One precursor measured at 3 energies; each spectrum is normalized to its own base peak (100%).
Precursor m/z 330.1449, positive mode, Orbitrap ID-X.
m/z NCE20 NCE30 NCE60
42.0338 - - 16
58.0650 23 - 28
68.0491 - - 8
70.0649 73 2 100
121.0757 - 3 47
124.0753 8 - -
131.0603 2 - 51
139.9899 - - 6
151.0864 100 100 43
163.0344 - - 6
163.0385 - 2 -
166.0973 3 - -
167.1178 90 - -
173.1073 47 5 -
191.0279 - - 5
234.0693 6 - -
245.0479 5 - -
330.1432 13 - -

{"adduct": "[M+H]+", "fragments": "151.0864 C8H11N2O+, 131.0603 C8H7N2+, 121.0757 C7H9N2+, 42.0338 C2H4N+", "formula": "C17H19N3O4", "smiles": "O1CCc2c(c(CNC(=O)c3ccc(C(=O)OC)cc3)nn2C)C1"}
